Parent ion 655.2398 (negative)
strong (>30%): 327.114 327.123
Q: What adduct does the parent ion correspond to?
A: [2M-H]-
Q: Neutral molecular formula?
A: C18H17FN2O3
Q: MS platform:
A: Bruker timsTOF Pro 2
Q: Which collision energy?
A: stepped 20/40/60 eV
Q: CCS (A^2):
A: 244.8
